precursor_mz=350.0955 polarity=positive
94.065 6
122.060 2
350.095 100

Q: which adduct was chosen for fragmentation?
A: [M+H]+
Q: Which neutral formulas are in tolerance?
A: C19H15N3O2S (-0.8 ppm), C11H23Cl2FN3O2P (-1.9 ppm), C9H21FN3O6PS (+2.7 ppm), C10H15F4N3O6 (-4.2 ppm); 50 CHNOPSFCl formulas within 5 ppm
Q: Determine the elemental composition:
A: C19H15N3O2S
Q: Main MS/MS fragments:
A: 94.065 C6H8N+
Q: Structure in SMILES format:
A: Cn1ccc(Cn2cnc3cc(-c4ccccc4)sc3c2=O)cc1=O
Q: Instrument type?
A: Orbitrap ID-X
Q: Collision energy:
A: NCE 20
